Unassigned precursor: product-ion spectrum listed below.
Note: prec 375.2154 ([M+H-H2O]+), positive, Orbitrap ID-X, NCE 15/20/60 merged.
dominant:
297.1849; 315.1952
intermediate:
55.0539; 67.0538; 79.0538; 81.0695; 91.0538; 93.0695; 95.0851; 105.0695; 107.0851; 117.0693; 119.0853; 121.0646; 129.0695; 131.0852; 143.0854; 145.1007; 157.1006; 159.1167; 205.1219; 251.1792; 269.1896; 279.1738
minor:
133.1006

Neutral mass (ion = [M+H-H2O]+): 375.2154 + 17.0033 = 392.2187 Da.
Filtering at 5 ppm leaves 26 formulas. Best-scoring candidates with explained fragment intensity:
C16H33N4O5P -0.4 ppm, 95%
C15H29FN6O5 +0.9 ppm, 95%
C17H33ClN4O4 -0.9 ppm, 81%
C22H32O6 -3.1 ppm, 98%
C15H32N6O4S -4.8 ppm, 95%
Selected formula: C22H32O6 (error -3.1 ppm, RDBE 7).
Consistent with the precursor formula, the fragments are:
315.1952 C20H27O3+, loss of acetic acid (C2H4O2)
297.1849 C20H25O2+, loss of C2H6O3
105.0695 C8H9+, loss of C14H22O5
93.0695 C7H9+, loss of C15H22O5
91.0538 C7H7+, loss of C15H24O5
Classify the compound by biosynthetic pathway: Terpenoids / Diterpenoids / Colensane and Clerodane diterpenoids
The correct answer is Blinin, C22H32O6, SMILES C1(CO)=CC(O)CC2C1(COC(C)=O)CCC(C)C2(C)CCC1=CC(=O)OC1.
